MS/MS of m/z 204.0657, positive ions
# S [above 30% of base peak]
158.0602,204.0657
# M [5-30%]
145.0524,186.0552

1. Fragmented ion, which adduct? [M+H]+
2. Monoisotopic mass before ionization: 203.0582
3. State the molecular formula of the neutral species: C11H9NO3
4. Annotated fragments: 186.0552 C11H8NO2+; 158.0602 C10H8NO+; 145.0524 C9H7NO+
5. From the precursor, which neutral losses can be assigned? H2O (water) to 186.0552; CH2O2 (formic acid (or H2O + CO)) to 158.0602
6. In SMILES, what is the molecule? O=C(O)COc1cccc2cccnc12
7. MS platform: Orbitrap ID-X
8. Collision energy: 20% (normalized)
